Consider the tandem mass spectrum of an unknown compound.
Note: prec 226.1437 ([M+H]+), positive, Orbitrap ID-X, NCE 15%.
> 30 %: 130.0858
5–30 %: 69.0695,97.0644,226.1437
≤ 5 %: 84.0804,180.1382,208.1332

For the [M+H]+ case the neutral comes to 226.1437 - 1.0073 = 225.1364 Da.
Mass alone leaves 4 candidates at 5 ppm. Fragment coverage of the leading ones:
C12H19NO3 -0.3 ppm, 100%
C10H21F2NS +0.7 ppm, 15%
C7H20ClN5O +3.5 ppm, 1%
C6H20N5O2P +4.3 ppm, 93%
Highest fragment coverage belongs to C12H19NO3, which deviates by -0.3 ppm and has RDBE 4.
Going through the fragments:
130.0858 C6H12NO2+, loss of C6H8O
97.0644 C6H9O+, loss of C6H11NO2
84.0804 C5H10N+, loss of C7H10O3; tetrahydropyridinium (piperidine type)
69.0695 C5H9+, loss of C7H11NO3
Substructures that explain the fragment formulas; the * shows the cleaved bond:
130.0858 *N1CCCCC1C(=O)O
97.0644 *C(=O)C1CCCC1
84.0804 *C1CCCCN1*
69.0695 *C1CCCC1
Answer: C12H19NO3, O=C(O)C1CCCCN1C(=O)C1CCCC1
Stereochemistry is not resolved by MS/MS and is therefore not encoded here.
